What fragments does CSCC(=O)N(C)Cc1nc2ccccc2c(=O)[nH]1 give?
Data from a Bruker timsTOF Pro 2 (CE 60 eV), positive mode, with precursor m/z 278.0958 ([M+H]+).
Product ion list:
"Ion m/z","Relative"
"65.039","30"
"77.039","108"
"92.050","239"
"102.034","194"
"104.050","138"
"120.045","196"
"129.046","124"
"130.029","332"
"132.045","55"
"147.056","1000"
